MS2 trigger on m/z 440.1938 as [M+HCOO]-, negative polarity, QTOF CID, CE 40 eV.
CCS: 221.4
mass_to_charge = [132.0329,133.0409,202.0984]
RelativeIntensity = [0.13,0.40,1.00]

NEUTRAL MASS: 395.1957
FORMULA: C21H25N5O3
FRAGMENTS: 202.0984 C11H12N3O-; 133.0409 C7H5N2O-
GROUPS: urea; benzene ring; pyridine; piperazine
SMILES: N1(c2nc3ccccc3o2)CCN(C(=O)NCc2ccc(OCCC)nc2)CC1
